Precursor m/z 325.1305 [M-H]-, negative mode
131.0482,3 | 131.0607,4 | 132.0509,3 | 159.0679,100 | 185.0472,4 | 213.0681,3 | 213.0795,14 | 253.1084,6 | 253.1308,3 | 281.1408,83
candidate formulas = C17H18N4O3 (-0.3 ppm), C15H23N2O4P (-5.4 ppm), C10H23FN6OS2 (+5.8 ppm); 45 CHNOPSFCl formulas within 10 ppm
formula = C17H18N4O3
fragments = 281.1408 C16H17N4O-, 253.1084 C14H13N4O-, 213.0795 C11H9N4O-, 185.0472 C9H5N4O-, 159.0679 C8H7N4-
smiles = O=C(O)C1(C(=O)Nc2cccc(-c3nnc[nH]3)c2)CC2(CCC2)C1
name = 2-{[3-(4H-1,2,4-triazol-3-yl)phenyl]carbamoyl}spiro[3.3]heptane-2-carboxylic acid
instrument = Bruker timsTOF Pro 2
collision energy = stepped 20/40/60 eV
ccs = 198.0
